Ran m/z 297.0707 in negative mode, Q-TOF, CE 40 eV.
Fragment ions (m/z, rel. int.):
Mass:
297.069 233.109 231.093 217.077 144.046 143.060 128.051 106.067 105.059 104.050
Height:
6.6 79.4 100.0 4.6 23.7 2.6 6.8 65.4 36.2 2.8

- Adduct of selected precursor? [M-H]-
- Molecular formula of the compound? C16H14N2O2S
- Any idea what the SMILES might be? c1cc2c(S(=O)(=O)Nc3ccc(C)cc3)cccc2cn1
